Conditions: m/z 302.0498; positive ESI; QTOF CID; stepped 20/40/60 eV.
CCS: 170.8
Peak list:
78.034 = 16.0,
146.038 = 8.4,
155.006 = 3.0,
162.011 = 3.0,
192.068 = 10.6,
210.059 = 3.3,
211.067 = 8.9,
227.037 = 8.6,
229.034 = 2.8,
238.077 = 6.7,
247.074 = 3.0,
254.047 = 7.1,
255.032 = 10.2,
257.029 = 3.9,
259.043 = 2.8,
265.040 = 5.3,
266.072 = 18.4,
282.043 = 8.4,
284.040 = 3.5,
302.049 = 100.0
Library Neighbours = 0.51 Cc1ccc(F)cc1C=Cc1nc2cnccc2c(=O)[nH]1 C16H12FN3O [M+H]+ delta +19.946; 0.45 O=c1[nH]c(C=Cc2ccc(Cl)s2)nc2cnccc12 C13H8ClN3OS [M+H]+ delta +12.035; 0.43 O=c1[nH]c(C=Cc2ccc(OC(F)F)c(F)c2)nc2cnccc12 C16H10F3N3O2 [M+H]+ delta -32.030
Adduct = [M+H]+
Candidate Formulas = C15H9ClFN3O (+2.3 ppm), C8H12FNO10 (-6.6 ppm), C16H12FNS2 (+10.0 ppm); 53 CHNOPSFCl formulas within 10 ppm
Formula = C15H9ClFN3O
Smiles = O=c1[nH]c(C=Cc2c(F)cccc2Cl)nc2cnccc12
